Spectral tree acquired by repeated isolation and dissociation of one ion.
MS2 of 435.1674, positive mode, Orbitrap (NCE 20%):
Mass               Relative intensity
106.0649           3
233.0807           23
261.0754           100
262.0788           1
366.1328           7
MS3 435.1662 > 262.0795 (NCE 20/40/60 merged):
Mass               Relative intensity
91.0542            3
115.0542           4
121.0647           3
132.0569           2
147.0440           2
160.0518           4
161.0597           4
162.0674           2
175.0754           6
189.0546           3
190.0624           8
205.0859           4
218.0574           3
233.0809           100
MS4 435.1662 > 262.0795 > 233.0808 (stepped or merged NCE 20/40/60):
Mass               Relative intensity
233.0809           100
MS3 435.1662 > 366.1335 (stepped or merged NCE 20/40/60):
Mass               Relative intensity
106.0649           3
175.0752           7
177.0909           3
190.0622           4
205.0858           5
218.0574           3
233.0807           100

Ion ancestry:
C23H23N4O5+ -(C2H3N3)-> C21H20NO5+
Q: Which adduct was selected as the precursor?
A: [M+H]+
Q: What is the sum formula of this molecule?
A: C23H22N4O5
Q: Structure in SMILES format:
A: c1c(OC)cc2oc(=O)c(CC(=O)Nc3ccc(Cn4cncn4)cc3)c(C)c2c1OC
Q: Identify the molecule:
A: 2-(5,7-dimethoxy-4-methyl-2-oxo-2H-chromen-3-yl)-N-[4-(1H-1,2,4-triazol-1-ylmethyl)phenyl]acetamide
